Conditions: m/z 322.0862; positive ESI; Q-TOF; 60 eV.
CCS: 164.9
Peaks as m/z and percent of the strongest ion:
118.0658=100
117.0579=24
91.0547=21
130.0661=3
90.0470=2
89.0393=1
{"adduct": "[M+H]+", "formula": "C14H15N3O4S", "fragments": "118.0658 C8H8N+; 117.0579 C8H7N+; 91.0547 C7H7+", "smiles": "Cn1ccc(S(=O)(=O)N2CC(CC(=O)O)c3ccccc32)n1"}
